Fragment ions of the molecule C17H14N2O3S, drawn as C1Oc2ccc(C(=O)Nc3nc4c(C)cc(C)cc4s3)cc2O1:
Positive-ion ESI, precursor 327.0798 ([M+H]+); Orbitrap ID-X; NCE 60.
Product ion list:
peak 149.0229 1.00 (C8H5O3+) / peak 65.0383 0.07 (C5H5+) / peak 121.0280 0.07 (C7H5O2+)
peak 139.0386 0.06
